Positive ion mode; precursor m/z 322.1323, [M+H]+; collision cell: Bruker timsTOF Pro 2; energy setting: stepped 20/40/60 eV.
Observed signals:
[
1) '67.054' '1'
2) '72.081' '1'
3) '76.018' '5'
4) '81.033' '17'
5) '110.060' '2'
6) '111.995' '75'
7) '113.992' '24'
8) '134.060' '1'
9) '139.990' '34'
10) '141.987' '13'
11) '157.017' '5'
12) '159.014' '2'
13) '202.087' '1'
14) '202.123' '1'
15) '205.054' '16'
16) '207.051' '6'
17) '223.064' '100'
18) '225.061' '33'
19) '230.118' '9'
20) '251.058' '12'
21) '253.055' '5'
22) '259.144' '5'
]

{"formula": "C16H20ClN3O2", "smiles": "N(CC1CC1)C(=O)C1(NC(=O)c2ccc(Cl)cn2)CCCC1", "name": "5-chloro-N-{1-[(cyclopropylmethyl)carbamoyl]cyclopentyl}pyridine-2-carboxamide"}
